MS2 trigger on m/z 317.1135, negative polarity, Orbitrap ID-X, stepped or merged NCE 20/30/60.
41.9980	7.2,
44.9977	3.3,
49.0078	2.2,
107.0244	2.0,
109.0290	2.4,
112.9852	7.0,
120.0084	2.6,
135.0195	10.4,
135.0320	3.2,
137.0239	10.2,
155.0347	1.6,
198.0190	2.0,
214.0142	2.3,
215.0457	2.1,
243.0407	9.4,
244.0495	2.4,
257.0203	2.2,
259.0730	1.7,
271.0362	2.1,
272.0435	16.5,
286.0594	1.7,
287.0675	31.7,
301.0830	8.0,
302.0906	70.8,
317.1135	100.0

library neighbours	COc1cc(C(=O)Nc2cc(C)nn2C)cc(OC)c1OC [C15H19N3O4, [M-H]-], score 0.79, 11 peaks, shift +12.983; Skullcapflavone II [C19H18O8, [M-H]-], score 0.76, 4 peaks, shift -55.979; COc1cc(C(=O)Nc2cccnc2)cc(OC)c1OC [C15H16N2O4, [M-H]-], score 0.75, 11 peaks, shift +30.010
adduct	[M-H]-
formula	C16H18N2O5
neutral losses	CH3 (a methyl radical) to 302.0906
diagnostic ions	41.9980 = cyanate
name	3,4,5-trimethoxy-N-(6-methoxypyridin-3-yl)benzamide
smiles	COc1cc(C(=O)Nc2ccc(OC)nc2)cc(OC)c1OC
